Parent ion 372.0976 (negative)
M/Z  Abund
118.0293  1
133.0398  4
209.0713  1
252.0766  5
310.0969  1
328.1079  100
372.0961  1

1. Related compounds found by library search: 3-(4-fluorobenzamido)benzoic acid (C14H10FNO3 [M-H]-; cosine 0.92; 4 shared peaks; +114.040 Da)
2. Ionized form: [M-H]-
3. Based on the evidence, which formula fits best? C21H15N3O4
4. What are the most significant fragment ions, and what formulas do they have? 328.1079 C20H14N3O2-; 252.0766 C14H10N3O2-
5. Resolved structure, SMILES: c1cccc(O)c1-c1nc(-c2ccccc2O)n(-c2ccc(C(=O)O)cc2)n1
6. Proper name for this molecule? Deferasirox
7. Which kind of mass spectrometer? Orbitrap ID-X
8. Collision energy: 30% (normalized)
